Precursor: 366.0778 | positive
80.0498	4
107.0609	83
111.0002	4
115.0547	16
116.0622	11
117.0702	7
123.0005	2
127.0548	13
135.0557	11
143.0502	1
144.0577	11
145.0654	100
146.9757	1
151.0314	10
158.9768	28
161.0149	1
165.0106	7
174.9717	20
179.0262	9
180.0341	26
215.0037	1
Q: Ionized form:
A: [M+H]+
Q: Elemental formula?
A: C17H17Cl2N3O2
Q: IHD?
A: 10
Q: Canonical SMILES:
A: O=C(CCc1ccncn1)NC1CCCOc2c1ccc(Cl)c2Cl
Q: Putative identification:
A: N-(8,9-dichloro-2,3,4,5-tetrahydro-1-benzoxepin-5-yl)-3-(pyrimidin-4-yl)propanamide
Q: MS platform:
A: Bruker timsTOF Pro 2
Q: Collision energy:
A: 60 eV
Q: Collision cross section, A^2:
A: 186.1
